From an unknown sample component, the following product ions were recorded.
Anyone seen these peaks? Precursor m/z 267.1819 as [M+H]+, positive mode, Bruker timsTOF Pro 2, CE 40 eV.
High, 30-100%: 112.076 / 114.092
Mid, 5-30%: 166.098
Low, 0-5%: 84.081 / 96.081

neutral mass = 266.1743
precursor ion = C13H23N4O2+
fragments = 166.098 C8H12N3O+; 114.092 C6H12NO+; 112.076 C6H10NO+; 84.081 C5H10N+
diagnostic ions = 84.081 = tetrahydropyridinium (piperidine type)
formula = C13H22N4O2
rdbe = 5
groups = alcohol; tertiary amine; aniline nitrogen; piperidine
smiles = OC1CCN(Cc2nnc(N3CCCCC3)o2)CC1
